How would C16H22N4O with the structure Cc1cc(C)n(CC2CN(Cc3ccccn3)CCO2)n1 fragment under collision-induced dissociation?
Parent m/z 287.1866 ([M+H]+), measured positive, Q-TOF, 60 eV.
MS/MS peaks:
<peaks>
m/z: 80.050 | intensity: 13 | assignment: C5H6N+
m/z: 82.066 | intensity: 8 | assignment: C5H8N+
m/z: 92.050 | intensity: 71 | assignment: C6H6N+
m/z: 93.058 | intensity: 42 | assignment: C6H7N+
m/z: 97.077 | intensity: 20 | assignment: C5H9N2+
m/z: 106.066 | intensity: 15 | assignment: C7H8N+
m/z: 109.077 | intensity: 100 | assignment: C6H9N2+
m/z: 117.058 | intensity: 7 | assignment: C8H7N+
m/z: 118.066 | intensity: 9 | assignment: C8H8N+
m/z: 123.093 | intensity: 9 | assignment: C7H11N2+
m/z: 135.093 | intensity: 90 | assignment: C8H11N2+
m/z: 153.103 | intensity: 95 | assignment: C8H13N2O+
</peaks>
